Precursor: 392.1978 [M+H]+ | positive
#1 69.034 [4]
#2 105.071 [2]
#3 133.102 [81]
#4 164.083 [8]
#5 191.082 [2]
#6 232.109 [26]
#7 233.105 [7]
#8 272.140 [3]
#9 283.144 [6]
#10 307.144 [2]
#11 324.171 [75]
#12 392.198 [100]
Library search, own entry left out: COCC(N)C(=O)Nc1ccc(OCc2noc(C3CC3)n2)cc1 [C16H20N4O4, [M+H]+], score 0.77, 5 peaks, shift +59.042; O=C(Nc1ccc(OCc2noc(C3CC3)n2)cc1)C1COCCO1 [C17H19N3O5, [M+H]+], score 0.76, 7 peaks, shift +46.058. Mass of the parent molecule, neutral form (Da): 391.1896. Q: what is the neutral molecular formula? C23H25N3O3. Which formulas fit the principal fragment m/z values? 324.171 C19H22N3O2+; 232.109 C12H14N3O2+; 133.102 C10H13+. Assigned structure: Cc1ccc(C(C)(C)C(=O)Nc2ccc(OCc3noc(C4CC4)n3)cc2)cc1. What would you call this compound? N-{4-[(5-cyclopropyl-1,2,4-oxadiazol-3-yl)methoxy]phenyl}-2-methyl-2-(4-methylphenyl)propanamide. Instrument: Bruker timsTOF Pro 2. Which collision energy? 20 eV. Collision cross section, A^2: 208.4.
